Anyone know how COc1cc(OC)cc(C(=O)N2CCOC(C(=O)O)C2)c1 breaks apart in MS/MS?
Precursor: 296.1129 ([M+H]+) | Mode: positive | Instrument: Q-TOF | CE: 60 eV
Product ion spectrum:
mz=77.039 int=49
mz=79.018 int=25
mz=92.026 int=20
mz=94.042 int=15
mz=107.014 int=54
mz=122.037 int=100
mz=137.060 int=12
Collision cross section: 165.8
